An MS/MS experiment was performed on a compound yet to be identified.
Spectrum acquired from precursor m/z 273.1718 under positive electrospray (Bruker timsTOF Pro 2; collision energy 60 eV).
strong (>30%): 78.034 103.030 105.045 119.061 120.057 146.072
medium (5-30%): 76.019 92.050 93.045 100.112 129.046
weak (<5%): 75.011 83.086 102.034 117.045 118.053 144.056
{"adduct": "[M+H]+", "neutral_mass": "272.1637", "precursor_ion": "C15H21N4O+", "fragments": "146.072 C8H8N3+, 120.057 C6H6N3+, 119.061 C7H7N2+, 105.045 C6H5N2+, 103.030 C6H3N2+", "formula": "C15H20N4O", "rdbe": "8", "groups": "amide; aniline nitrogen; nitrile; pyridine; piperidine", "smiles": "CC(Nc1ncccc1C#N)C(=O)N1CCCCC1C"}
